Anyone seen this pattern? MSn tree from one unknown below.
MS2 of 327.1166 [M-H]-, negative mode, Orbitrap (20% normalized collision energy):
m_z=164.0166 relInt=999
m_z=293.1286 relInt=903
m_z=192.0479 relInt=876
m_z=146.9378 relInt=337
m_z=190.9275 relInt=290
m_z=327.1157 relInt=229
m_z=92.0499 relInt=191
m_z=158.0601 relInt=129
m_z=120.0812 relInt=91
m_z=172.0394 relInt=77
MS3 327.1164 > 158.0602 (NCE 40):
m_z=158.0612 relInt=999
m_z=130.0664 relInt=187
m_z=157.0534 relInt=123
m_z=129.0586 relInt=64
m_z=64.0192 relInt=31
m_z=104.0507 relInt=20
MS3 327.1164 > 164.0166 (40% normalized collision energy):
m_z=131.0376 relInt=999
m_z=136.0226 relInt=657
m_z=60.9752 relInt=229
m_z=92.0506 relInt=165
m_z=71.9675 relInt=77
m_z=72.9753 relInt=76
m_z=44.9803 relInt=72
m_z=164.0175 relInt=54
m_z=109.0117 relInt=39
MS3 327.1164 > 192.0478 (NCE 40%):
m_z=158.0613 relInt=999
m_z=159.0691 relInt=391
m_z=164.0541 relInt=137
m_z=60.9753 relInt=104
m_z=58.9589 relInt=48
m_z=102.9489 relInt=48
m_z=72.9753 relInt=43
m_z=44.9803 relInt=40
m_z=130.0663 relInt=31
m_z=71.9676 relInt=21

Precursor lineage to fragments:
C18H19N2O2S- -(C10H13NO)-> C8H6NOS-
C18H19N2O2S- -(C8H9NO)-> C10H10NOS-
Question: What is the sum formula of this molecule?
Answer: C18H20N2O2S
Question: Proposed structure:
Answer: Cc1ccc(NC(=O)CSCC(=O)Nc2ccccc2)c(C)c1
